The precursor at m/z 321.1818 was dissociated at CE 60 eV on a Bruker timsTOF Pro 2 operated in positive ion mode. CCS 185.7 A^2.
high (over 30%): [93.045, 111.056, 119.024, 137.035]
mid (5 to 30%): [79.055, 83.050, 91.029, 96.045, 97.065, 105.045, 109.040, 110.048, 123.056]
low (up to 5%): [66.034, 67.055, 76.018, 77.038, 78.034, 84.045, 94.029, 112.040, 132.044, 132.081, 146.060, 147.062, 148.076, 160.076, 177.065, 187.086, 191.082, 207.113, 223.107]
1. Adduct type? [M+H]+
2. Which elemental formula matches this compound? C17H24N2O4
3. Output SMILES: O=C(Nc1ccc(OC2CCCC2)nc1)C1(CO)CCOCC1
